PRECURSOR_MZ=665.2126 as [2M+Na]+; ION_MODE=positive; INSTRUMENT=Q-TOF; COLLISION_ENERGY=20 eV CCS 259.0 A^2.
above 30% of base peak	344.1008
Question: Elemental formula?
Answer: C18H15N3O3
Question: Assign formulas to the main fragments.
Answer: 344.1008 C18H15N3NaO3+
